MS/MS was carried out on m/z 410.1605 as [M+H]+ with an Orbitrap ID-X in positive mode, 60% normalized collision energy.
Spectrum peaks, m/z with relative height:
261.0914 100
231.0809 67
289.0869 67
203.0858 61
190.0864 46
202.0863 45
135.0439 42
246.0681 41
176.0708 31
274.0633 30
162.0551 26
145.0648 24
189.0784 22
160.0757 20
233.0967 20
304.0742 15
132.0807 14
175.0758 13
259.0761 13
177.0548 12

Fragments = 289.0869 C19H13O3+, 261.0914 C18H13O2+, 202.0863 C12H12NO2+, 190.0864 C11H12NO2+, 135.0439 C8H7O2+
Diagnostic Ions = 135.0439 = methylenedioxybenzyl or methoxybenzoyl
Formula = C23H23NO6
Class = Alkaloids and derivatives > Benzophenanthridine alkaloids > Hexahydrobenzophenanthridine alkaloids
Name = Acetylcorynoline
Smiles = c12cc3c(cc1CC(OC(C)=O)C1(C)c4ccc5c(c4CN(C)C21)OCO5)OCO3
